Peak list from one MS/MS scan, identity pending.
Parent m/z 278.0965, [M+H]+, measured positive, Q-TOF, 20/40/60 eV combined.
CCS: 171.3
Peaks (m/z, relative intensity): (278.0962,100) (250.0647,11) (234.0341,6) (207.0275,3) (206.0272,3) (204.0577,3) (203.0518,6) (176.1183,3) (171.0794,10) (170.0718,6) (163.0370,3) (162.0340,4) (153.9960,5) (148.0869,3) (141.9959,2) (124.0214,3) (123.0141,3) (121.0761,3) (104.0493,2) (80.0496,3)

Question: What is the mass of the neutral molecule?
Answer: 277.0885
Question: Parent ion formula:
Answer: C13H16N3O2S+
Question: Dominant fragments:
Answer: 250.0647 C11H12N3O2S+, 234.0341 C10H8N3O2S+, 153.9960 C6H4NO2S+
Question: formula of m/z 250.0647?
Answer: C11H12N3O2S+
Question: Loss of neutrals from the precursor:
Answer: C2H4 (ethylene) to 250.0647
Question: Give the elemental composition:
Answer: C13H15N3O2S
Question: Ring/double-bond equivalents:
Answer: 8
Question: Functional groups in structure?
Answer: carboxylic acid; pyrazole; thiazole
Question: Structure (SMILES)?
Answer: CCn1nc(C)c(C=Cc2ncc(C(=O)O)s2)c1C
